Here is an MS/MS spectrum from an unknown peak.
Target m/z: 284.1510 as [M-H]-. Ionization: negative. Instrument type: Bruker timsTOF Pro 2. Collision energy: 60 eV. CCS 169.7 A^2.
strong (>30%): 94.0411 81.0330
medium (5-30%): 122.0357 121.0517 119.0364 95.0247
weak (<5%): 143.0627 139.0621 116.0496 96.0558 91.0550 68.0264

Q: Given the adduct [M-H]-, what is the neutral mass? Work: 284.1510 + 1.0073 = 285.1583 Da.
The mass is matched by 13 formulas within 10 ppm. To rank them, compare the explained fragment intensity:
C15H19N5O -2.4 ppm, 100%
C12H20FN5O2 -6.4 ppm, 100%
C13H24N3O2P -8.2 ppm, 100%
C14H24ClN3O -8.8 ppm, 99%
C14H23NO5 +2.3 ppm, 93%
Fragment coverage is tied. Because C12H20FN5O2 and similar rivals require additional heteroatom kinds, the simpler C15H19N5O is chosen (-2.4 ppm; RDBE 9).
The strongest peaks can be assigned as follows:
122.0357 C5H4N3O-, loss of C10H14N2
121.0517 C5H5N4-, loss of C10H13NO
119.0364 C5H3N4-, loss of C10H15NO
96.0558 C4H6N3-, loss of C11H12N2O
94.0411 C4H4N3-, loss of C11H14N2O
81.0330 C5H5O-, loss of C10H13N5
Substructures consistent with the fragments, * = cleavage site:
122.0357 *C(=O)CCc1nnc[nH]1
96.0558 *CCc1nnc[nH]1
94.0411 *CCc1nnc[nH]1
Annotated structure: N-(2-methyl-1,2,3,4-tetrahydroisoquinolin-4-yl)-3-(4H-1,2,4-triazol-3-yl)propanamide (C15H19N5O), CN1Cc2ccccc2C(NC(=O)CCc2nnc[nH]2)C1
